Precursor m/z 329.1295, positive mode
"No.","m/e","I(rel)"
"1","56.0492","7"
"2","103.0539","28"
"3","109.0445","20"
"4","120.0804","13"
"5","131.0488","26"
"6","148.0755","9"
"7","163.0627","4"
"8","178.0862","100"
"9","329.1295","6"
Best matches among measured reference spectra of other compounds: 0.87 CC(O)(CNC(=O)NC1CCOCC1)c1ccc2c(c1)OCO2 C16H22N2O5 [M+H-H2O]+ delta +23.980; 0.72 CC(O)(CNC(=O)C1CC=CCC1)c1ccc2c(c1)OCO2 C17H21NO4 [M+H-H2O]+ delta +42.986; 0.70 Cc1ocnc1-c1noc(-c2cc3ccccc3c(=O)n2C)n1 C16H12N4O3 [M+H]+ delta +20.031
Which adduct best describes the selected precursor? [M+H-H2O]+
Molecular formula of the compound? C18H19FN2O4
Substructure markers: 109.0445 = fluorobenzyl
Q: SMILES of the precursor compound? CC(O)(CNC(=O)NCc1ccc(F)cc1)c1ccc2c(c1)OCO2
Which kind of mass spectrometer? Orbitrap ID-X
Which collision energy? merged NCE 20/30/60
